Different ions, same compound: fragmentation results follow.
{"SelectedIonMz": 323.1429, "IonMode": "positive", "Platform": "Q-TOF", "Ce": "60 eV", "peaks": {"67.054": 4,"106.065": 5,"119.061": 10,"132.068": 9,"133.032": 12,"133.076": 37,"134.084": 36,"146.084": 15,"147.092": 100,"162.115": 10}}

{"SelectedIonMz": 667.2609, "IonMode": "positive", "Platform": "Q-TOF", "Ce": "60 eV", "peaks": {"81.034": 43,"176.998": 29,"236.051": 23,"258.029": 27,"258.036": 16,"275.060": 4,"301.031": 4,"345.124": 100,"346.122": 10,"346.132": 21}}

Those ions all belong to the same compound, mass 322.1356 from 323.1429 as [M+H]+, 322.1358 from 667.2609 as [2M+Na]+.
1. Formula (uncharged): C16H22N2O3S
2. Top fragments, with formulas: from the [M+H]+ precursor, 147.092 C9H11N2+; 146.084 C9H10N2+; 134.084 C8H10N2+; 133.076 C8H9N2+; 133.032 C5H9O2S+
3. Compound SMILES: C1C(CC(=O)N2CCN(CC)c3ccccc32)CCS1(=O)=O
